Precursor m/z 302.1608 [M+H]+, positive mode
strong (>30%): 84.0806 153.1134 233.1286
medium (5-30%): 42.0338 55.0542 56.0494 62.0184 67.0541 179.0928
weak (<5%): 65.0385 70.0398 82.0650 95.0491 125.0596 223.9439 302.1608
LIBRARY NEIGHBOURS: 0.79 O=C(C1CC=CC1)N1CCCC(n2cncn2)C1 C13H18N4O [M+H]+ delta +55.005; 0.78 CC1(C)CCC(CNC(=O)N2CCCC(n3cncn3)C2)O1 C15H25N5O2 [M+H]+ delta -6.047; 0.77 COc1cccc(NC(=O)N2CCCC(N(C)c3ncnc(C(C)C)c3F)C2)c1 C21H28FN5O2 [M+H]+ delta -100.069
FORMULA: C15H19N5O2
PRECURSOR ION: C15H20N5O2+
FRAGMENTS: 233.1286 C13H17N2O2+; 179.0928 C8H11N4O+; 153.1134 C7H13N4+; 84.0806 C5H10N+; 67.0541 C5H7+; 56.0494 C3H6N+; 55.0542 C4H7+; 42.0338 C2H4N+
GROUPS: methoxy; urea; benzene ring; pyrrolidine
SMILES: COc1cccc(NC(=O)N2CCCC2Cn2cncn2)c1
INSTRUMENT: Orbitrap ID-X, MSn scans merged into one pseudo-MS2
COLLISION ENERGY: stepped or merged NCE 15/20/40/60
